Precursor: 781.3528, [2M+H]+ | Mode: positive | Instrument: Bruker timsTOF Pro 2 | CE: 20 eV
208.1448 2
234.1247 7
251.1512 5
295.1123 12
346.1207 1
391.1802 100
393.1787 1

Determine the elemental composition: C19H26N4O3S
Major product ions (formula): 251.1512 C12H19N4O2+, 234.1247 C12H16N3O2+
Double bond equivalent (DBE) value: 9
Functional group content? amide, lactam, alcohol, thiophene, pyrazole
Report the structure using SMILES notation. CCN1C(=O)CC(C(=O)NC(CO)c2sccc2C)C1c1cnn(C)c1C
